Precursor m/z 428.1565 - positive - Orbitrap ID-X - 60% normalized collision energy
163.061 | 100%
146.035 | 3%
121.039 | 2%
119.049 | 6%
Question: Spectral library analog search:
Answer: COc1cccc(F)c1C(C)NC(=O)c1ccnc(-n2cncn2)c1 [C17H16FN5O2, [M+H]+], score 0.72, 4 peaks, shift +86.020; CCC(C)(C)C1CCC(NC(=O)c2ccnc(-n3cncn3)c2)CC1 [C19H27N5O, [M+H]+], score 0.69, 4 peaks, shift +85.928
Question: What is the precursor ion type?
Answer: [M+H]+
Question: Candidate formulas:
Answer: C20H21N5O6 (+0.1 ppm), C17H30FNO6S2 (-1.5 ppm), C13H27ClN7O5P (-1.8 ppm), C21H28ClFNO3P (+3.0 ppm), C12H25F4N5O5S (-4.8 ppm); 87 CHNOPSFCl formulas within 5 ppm
Question: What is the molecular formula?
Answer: C20H21N5O6
Question: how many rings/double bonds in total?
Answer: 13
Question: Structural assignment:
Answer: N(C(=O)c1ccc(CCC2=CN=C3NC(N)=NC(=O)C23)cc1)C(CCC(=O)O)C(=O)O
Question: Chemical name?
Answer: Pemetrexed (disodium hemipenta
